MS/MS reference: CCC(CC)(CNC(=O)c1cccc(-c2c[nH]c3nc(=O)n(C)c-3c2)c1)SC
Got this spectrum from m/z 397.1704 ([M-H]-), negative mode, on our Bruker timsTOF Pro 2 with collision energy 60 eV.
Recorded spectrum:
big peaks (over 30%): m/z 223.0752 335.1522 [C19H19N4O2-]
mid-size peaks (5 to 30%): m/z 207.0441 208.0526 [C12H6N3O-] 279.0903 [C15H11N4O2-] 334.1445 [C19H18N4O2-] 349.1576 349.1664 [C20H21N4O2-]
small peaks (up to 5%): m/z 208.0053 249.0792 [C14H9N4O-] 264.0712 279.0752 320.1255 333.1312
Ion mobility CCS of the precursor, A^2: 209.7
